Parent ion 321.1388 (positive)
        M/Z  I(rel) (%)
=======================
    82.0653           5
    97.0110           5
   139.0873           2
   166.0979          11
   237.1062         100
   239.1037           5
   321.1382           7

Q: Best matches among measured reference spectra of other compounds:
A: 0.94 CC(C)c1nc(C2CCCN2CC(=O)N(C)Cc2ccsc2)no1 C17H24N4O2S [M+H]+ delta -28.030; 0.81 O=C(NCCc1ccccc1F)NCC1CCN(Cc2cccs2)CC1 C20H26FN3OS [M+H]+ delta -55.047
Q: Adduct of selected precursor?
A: [M+H]+
Q: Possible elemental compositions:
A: C10H23F3N4S2 (-0.3 ppm), C15H20N4O2S (+2.6 ppm), C12H19ClF2N6 (-3.9 ppm), C12H24ClF3N2S (+4.5 ppm), C8H20F3N6O2P (-6.9 ppm); 48 CHNOPSFCl formulas within 10 ppm
Q: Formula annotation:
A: C15H20N4O2S
Q: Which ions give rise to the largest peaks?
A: 237.1062 C12H17N2OS+, 166.0979 C8H12N3O+, 97.0110 C5H5S+, 82.0653 C5H8N+
Q: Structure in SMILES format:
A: Cc1nc(C2CCCN2CC(=O)N(C)Cc2ccsc2)no1
Q: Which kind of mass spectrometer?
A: Bruker timsTOF Pro 2
Q: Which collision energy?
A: 20 eV
Q: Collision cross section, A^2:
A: 173.8
